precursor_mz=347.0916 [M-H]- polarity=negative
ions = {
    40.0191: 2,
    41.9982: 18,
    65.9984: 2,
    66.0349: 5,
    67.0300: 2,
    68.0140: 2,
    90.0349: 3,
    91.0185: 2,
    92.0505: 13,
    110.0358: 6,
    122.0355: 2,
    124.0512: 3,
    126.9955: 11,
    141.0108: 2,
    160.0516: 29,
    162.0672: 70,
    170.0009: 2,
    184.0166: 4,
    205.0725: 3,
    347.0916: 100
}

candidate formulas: C16H17ClN4O3 (-0.1 ppm), C14H18F6OS (+1.8 ppm), C14H21FN2O3S2 (+3.2 ppm); 53 CHNOPSFCl formulas within 5 ppm
formula: C16H17ClN4O3
fragments: 162.0672 C8H8N3O-, 160.0516 C8H6N3O-, 126.9955 C6H4ClO-, 110.0358 C4H4N3O-, 41.9982 CNO-
groups: amide, methoxy, benzene ring, pyrrolidine, pyrimidine, aryl chloride
smiles: COc1cc(C(=O)NC2CCN(c3cc(=O)[nH]cn3)C2)ccc1Cl
instrument: Orbitrap ID-X, MSn scans merged into one pseudo-MS2
collision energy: NCE 20/40/45/60 merged
